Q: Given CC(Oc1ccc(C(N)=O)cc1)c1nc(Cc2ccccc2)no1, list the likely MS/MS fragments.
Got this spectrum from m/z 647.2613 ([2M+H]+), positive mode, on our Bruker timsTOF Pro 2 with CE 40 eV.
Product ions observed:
strong (>30%): 91.055 307.108 324.134
medium (5-30%): 133.077 138.055 159.093 164.071
